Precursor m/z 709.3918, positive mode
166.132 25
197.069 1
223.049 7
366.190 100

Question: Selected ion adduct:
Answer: [2M+Na]+
Question: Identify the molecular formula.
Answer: C18H25N5O2
Question: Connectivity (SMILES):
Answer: CN1CCN(C)C(CNC(=O)NCc2coc(-c3ccccc3)n2)C1
Question: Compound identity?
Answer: 1-[(1,4-dimethylpiperazin-2-yl)methyl]-3-[(2-phenyl-1,3-oxazol-4-yl)methyl]urea
Question: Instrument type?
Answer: Bruker timsTOF Pro 2
Question: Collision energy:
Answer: 20/40/60 eV combined
